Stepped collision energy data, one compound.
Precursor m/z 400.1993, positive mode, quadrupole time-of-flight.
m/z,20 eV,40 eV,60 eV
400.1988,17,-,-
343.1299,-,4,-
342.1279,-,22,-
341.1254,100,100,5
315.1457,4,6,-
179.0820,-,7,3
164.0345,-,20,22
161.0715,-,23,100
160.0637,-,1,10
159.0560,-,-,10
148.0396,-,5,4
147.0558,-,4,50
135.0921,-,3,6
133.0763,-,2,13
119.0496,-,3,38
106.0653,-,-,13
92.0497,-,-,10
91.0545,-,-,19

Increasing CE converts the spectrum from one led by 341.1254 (C17H17N4O4+) to one led by 161.0715 (C9H9N2O+).
ADDUCT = [M+H]+
FRAGMENTS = 341.1254 C17H17N4O4+, 164.0345 C8H6NO3+, 161.0715 C9H9N2O+, 147.0558 C8H7N2O+, 133.0763 C8H9N2+, 119.0496 C8H7O+, 106.0653 C7H8N+, 91.0545 C7H7+
FORMULA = C20H25N5O4
SMILES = Cc1cccc(C(=O)NCC2CCn3ncc(C(=O)NC(C)C)c3C2)c1[N+](=O)[O-]
